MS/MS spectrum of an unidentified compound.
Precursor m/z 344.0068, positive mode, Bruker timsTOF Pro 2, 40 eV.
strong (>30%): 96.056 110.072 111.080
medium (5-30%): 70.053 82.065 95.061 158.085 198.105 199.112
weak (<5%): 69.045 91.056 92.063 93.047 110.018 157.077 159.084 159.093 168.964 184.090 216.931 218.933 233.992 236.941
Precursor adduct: [M+H]+. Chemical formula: C12H14BrN3O2S. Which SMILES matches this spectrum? Cc1ccc(Br)c(S(=O)(=O)Nc2[nH]nc(C)c2C)c1.
